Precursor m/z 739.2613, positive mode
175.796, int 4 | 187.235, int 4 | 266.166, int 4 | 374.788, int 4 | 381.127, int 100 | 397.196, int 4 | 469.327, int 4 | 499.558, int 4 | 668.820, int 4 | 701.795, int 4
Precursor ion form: [2M+Na]+
Determine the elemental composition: C14H17F3N6O2
What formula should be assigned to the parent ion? C28H34F6N12NaO4+
MS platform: Bruker timsTOF Pro 2
Collision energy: 40 eV
Collision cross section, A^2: 232.4
